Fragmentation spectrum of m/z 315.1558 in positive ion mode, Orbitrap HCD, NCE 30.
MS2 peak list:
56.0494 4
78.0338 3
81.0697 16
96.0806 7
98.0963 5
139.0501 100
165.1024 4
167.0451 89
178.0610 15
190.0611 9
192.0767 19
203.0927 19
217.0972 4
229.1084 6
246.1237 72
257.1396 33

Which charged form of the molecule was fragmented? [M+H]+. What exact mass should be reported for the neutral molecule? 314.1491. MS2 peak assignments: 246.1237 C13H16N3O2+, 192.0767 C9H10N3O2+, 190.0611 C9H8N3O2+, 178.0610 C8H8N3O2+, 98.0963 C6H12N+, 96.0806 C6H10N+, 81.0697 C6H9+, 56.0494 C3H6N+. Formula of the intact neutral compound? C15H18N6O2. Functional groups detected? amide, pyridine, piperidine. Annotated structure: NC(=O)c1ccc(C(=O)N2CCCC(Cn3ccnn3)C2)nc1.
